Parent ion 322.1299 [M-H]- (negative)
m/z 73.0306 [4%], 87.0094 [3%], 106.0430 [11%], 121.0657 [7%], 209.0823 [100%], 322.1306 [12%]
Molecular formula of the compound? C16H21NO6. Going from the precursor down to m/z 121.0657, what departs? C8H11NO5. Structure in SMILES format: COc1cccc(COC(C)C(=O)N2CCOCC2C(=O)O)c1. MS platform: Bruker timsTOF Pro 2. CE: stepped 20/40/60 eV. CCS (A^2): 172.9.
